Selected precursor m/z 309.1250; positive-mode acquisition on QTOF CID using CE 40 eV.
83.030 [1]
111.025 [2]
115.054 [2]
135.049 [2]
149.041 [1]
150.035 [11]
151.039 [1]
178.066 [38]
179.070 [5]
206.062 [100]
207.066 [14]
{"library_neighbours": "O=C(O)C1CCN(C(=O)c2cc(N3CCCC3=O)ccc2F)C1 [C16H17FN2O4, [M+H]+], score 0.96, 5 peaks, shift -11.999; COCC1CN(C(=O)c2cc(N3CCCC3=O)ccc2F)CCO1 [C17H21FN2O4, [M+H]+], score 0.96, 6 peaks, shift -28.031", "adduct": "[M+H]+", "formula": "C15H17FN2O4", "fragments": "206.062 C11H9FNO2+, 178.066 C10H9FNO+, 150.035 C8H5FNO+", "rdbe": "8", "smiles": "CC(CNC(=O)c1cc(N2CCCC2=O)ccc1F)C(=O)O"}
